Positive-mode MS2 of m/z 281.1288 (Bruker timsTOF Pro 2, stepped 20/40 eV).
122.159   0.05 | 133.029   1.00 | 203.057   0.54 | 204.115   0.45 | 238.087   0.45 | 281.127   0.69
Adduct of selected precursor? [M+H-H2O]+
Determine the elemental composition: C17H18N2O3
Note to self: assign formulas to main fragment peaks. 238.087 C15H12NO2+, 133.029 C8H5O2+
Please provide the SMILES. O=C(O)c1cccc2c1OCCN(CCc1cccnc1)C2
